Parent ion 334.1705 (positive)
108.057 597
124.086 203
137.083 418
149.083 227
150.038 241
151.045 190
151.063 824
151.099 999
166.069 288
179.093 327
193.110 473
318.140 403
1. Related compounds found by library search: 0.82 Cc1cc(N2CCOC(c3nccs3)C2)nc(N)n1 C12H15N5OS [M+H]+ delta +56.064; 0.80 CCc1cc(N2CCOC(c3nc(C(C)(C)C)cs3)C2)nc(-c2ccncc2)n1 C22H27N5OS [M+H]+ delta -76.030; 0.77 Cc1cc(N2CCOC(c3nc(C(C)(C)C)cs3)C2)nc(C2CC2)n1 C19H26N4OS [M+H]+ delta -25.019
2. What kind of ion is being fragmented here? [M+H]+
3. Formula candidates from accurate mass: C16H23N5OS (+2.7 ppm), C18H21F2N3O (-6.1 ppm), C11H23F4N5S (+6.6 ppm); 34 CHNOPSFCl formulas within 10 ppm
4. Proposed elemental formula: C16H23N5OS
5. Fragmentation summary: 193.110 C9H13N4O+, 151.099 C7H11N4+, 151.063 C6H7N4O+, 137.083 C6H9N4+, 108.057 C5H6N3+
6. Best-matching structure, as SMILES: Cc1cc(N2CCOC(c3nc(C(C)(C)C)cs3)C2)nc(N)n1
7. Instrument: Bruker timsTOF Pro 2
8. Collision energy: 60 eV
9. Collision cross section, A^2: 178.3
